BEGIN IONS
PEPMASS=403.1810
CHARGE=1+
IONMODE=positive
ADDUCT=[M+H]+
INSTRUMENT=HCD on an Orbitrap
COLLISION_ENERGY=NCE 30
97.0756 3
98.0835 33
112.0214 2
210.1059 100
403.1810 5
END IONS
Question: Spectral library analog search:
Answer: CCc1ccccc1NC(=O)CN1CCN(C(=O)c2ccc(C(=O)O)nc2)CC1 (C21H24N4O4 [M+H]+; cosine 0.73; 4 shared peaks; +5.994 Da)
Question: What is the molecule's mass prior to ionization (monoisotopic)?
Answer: 402.1726
Question: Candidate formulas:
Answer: C14H32Cl2N6OS (+0.5 ppm), C19H31ClN2O3S (-1.7 ppm), C14H25F3N4O6 (+2.7 ppm), C20H26N4O3S (+2.9 ppm), C18H23FN8S (-3.3 ppm); 62 CHNOPSFCl formulas within 5 ppm
Question: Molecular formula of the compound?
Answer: C20H26N4O3S
Question: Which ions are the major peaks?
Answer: 210.1059 C10H16N3S+; 98.0835 C5H10N2+; 97.0756 C5H9N2+
Question: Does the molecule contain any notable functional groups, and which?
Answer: ester; amide; tertiary amine; benzene ring; piperazine; thiazole
Question: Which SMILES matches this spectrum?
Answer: N1(CC(=O)Nc2ccccc2C(=O)OCC)CCN(Cc2csc(C)n2)CC1
